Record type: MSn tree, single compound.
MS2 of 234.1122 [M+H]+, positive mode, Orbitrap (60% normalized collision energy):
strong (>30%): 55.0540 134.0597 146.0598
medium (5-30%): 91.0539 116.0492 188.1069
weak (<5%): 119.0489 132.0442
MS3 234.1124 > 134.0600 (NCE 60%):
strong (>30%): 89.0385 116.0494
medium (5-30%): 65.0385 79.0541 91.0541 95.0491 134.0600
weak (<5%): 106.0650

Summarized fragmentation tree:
C13H16NO3+ -(C5H8O2)-> C8H8NO+
Q: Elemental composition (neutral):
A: C13H15NO3
Q: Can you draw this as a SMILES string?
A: C1c2ccccc2C(=O)N1C(C(=O)O)C(C)C
Q: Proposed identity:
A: (2R)-3-methyl-2-(1-oxo-2,3-dihydro-1H-isoindol-2-yl)butanoic acid
